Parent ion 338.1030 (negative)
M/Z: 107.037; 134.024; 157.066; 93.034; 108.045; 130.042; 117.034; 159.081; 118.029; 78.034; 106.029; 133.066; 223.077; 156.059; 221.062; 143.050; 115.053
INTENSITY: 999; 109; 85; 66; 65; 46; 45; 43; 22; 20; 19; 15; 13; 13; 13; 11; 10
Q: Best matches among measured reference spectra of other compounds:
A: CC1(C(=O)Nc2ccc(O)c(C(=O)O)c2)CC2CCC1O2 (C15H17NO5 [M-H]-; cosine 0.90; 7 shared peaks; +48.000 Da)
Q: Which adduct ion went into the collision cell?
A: [M-H]-
Q: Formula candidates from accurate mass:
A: C19H17NO5 (-1.2 ppm), C12H14FN7O4 (+3.4 ppm), C17H16F3NO3 (+6.0 ppm), C11H18FN3O8 (+7.3 ppm), C9H15F6N5O2 (-8.0 ppm); 69 CHNOPSFCl formulas within 10 ppm
Q: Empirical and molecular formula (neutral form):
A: C19H17NO5
Q: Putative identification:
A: 5-({2,3-dihydrospiro[1-benzopyran-4,1'-cyclopropan]-3'-yl}amido)-2-hydroxybenzoic acid
Q: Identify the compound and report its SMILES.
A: O=C(O)c1cc(NC(=O)C2CC23CCOc2ccccc23)ccc1O
Q: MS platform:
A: Bruker timsTOF Pro 2
Q: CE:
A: 60 eV
Q: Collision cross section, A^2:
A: 178.9
